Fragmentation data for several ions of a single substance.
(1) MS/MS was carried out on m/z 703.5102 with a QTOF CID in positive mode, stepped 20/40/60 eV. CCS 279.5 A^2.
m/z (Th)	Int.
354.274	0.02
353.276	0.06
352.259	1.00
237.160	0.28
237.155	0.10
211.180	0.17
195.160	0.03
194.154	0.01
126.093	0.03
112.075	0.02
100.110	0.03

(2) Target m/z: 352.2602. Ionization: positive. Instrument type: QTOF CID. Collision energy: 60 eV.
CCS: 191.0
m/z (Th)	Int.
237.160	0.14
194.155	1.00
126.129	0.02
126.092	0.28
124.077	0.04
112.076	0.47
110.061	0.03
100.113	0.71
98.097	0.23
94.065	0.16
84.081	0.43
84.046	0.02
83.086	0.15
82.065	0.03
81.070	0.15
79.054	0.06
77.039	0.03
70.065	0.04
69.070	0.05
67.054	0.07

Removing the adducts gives 351.2515 from 703.5102 as [2M+H]+, 351.2529 from 352.2602 as [M+H]+.
Q: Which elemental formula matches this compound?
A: C19H33N3O3
Q: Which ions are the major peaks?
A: from the [2M+H]+ precursor, 352.259 C19H34N3O3+; 237.160 C13H21N2O2+; 211.180 C12H23N2O+; 126.093 C7H12NO+
Q: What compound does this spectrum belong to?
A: 4-(azepane-1-carbonyl)-N-(4-hydroxycyclohexyl)piperidine-1-carboxamide
Q: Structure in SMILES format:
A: O=C(NC1CCC(O)CC1)N1CCC(C(=O)N2CCCCCC2)CC1
